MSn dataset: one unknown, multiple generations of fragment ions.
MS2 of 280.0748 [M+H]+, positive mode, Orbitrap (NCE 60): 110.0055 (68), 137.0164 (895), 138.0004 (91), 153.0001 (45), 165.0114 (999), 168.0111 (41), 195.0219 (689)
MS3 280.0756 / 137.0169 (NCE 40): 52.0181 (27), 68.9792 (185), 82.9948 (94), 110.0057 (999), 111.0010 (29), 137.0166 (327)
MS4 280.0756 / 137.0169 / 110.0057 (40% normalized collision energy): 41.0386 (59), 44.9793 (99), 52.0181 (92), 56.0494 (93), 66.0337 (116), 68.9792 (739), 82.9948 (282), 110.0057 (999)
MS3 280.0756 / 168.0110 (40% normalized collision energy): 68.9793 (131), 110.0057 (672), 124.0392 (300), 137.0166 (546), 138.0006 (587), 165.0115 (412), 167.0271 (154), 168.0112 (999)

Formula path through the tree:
C12H14N3O3S+, minus C6H9NO3 gives C6H5N2S+, minus CHN gives C5H4NS+
1. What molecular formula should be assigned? C12H13N3O3S
2. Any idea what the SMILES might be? CC(C)NC(=O)Nc1nc2cc3c(cc2s1)OCO3
